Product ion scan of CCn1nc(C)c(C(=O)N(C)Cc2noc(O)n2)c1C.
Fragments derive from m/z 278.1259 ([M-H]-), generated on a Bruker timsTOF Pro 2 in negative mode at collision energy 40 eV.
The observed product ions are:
123.0923 100
95.0601 12
180.1135 11
128.0457 6
278.1228 2
CCS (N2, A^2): 177.9
